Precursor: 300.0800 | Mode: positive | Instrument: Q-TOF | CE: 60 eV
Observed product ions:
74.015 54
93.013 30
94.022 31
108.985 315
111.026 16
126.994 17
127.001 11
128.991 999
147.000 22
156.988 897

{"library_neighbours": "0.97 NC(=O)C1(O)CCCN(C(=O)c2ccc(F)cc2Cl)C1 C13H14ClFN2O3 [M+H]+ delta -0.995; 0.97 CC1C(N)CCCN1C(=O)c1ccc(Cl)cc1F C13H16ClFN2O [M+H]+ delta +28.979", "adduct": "[M+H]+", "formula": "C14H15ClFNO3", "fragments": "128.991 C6H3ClF+, 94.022 C6H3F+, 74.015 C6H2+", "smiles": "CC(CN(C(=O)c1cc(Cl)ccc1F)C1CC1)C(=O)O"}
